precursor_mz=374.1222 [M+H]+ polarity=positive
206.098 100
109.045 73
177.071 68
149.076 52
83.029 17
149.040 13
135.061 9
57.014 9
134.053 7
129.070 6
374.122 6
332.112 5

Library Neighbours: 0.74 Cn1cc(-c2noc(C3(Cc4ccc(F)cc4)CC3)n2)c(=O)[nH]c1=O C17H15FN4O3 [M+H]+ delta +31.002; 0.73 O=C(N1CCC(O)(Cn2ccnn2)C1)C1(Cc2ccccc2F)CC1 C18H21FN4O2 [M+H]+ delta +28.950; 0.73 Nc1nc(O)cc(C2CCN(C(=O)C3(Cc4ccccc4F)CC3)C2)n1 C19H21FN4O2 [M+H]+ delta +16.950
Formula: C20H20FNO3S
Fragments: 206.098 C12H13FNO+; 177.071 C11H10FO+; 109.045 C7H6F+
Class: Organoheterocyclic compounds / Thienopyridines
Groups: ester; ketone; tertiary amine; benzene ring; thiophene; aryl fluoride
Smiles: CC(=O)Oc1cc2c(s1)CCN(C(C(=O)C1CC1)c1ccccc1F)C2
Name: Prasugrel
Instrument: Orbitrap ID-X, MSn scans merged into one pseudo-MS2
Collision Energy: merged NCE 20/30/40/60
